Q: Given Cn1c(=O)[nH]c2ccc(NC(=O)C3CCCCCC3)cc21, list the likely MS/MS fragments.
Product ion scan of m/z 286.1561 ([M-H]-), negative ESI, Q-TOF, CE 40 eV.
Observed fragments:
161.0593  100; 286.1575  39; 146.0359  17; 271.1325  7; 188.0474  3; 174.0312  2
Ion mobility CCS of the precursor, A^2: 174.9
